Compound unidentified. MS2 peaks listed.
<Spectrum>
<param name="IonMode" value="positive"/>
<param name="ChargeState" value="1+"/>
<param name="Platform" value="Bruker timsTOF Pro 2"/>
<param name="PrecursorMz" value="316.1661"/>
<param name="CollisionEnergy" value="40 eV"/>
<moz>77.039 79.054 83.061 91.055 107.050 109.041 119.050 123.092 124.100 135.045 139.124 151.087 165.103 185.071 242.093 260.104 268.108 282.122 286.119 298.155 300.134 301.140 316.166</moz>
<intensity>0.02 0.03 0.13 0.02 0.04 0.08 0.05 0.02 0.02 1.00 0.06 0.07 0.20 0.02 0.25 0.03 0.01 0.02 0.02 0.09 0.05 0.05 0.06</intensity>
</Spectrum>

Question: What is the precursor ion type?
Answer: [M+H]+
Question: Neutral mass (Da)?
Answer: 315.1583
Question: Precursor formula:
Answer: C17H22N3O3+
Question: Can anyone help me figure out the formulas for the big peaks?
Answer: 242.093 C13H12N3O2+, 165.103 C9H13N2O+, 135.045 C8H7O2+
Question: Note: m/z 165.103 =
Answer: C9H13N2O+
Question: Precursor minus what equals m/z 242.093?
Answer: C4H10O
Question: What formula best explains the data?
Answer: C17H21N3O3
Question: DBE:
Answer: 9
Question: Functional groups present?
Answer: carboxylic acid, amide, benzene ring, pyrazole
Question: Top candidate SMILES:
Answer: Cn1nc(C(C)(C)C)cc1C(=O)NCc1cccc(C(=O)O)c1
Question: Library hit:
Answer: 3-{[(3-tert-butyl-1-methyl-1H-pyrazol-5-yl)formamido]methyl}benzoic acid
